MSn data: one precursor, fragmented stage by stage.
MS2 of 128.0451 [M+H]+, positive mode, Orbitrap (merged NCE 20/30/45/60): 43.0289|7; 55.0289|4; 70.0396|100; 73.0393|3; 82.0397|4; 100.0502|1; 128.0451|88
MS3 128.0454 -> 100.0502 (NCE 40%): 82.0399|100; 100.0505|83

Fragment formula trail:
C4H6N3O2+ -(CO)-> C3H6N3O+
Q: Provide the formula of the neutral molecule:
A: C4H5N3O2
Q: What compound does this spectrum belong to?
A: Azole-TP 1,2,4 triazole acetic acid
Q: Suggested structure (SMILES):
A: C(C(=O)O)n1cncn1
